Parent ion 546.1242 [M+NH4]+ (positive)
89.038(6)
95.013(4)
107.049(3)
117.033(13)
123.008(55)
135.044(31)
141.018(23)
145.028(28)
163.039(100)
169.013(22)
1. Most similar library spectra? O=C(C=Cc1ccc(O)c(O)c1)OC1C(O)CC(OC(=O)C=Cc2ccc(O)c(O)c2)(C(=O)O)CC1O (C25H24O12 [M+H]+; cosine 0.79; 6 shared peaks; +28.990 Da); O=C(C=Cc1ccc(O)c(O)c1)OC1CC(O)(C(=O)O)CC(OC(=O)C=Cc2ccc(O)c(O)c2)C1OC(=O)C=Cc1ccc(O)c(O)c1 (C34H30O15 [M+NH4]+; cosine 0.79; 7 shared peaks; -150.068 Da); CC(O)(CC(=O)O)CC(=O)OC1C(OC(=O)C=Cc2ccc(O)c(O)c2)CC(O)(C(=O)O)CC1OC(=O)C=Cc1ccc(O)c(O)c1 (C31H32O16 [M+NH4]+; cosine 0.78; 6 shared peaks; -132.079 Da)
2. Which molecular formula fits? C25H20O13
3. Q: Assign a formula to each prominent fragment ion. 169.013 C7H5O5+, 163.039 C9H7O3+, 145.028 C9H5O2+, 141.018 C6H5O4+, 135.044 C8H7O2+, 123.008 C6H3O3+, 117.033 C8H5O+, 89.038 C7H5+
4. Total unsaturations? 16
5. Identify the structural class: Organic acids and derivatives > Carboxylic acids and derivatives > Tetracarboxylic acids and derivatives
6. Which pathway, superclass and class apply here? Shikimates and Phenylpropanoids > Phenylpropanoids (C6-C3)
7. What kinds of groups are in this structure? carboxylic acid, ester, phenol, benzene ring
8. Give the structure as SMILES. O=C(C=Cc1ccc(O)c(O)c1)OC1C=C(C(=O)O)OC(C(=O)O)C1OC(=O)C=Cc1ccc(O)c(O)c1
9. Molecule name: (2S,3R,4R)-3,4-bis[[(E)-3-(3,4-dihydroxyphenyl)prop-2-enoyl]oxy]-3,4-dihydro-2H-pyran-2,6-dicarboxylic acid
10. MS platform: Orbitrap ID-X
11. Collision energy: NCE 60
